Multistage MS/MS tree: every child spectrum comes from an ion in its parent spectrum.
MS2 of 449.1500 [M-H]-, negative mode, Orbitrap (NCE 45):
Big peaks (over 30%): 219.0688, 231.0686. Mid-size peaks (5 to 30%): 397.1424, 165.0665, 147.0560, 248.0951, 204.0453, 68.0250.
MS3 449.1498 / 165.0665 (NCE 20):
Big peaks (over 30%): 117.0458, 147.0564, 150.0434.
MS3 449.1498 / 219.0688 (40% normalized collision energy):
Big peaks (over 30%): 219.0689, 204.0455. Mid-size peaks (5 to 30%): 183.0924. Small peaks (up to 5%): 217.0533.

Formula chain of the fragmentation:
C23H22ClN6O2-, minus C11H10N4O2 gives C12H12ClN2-
{"formula": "C23H23ClN6O2", "smiles": "COc1ccc(-n2nccn2)c(C(=O)N2CCCC2(C)c2nc3c(C)c(Cl)ccc3[nH]2)c1", "name": "Nemorexant"}
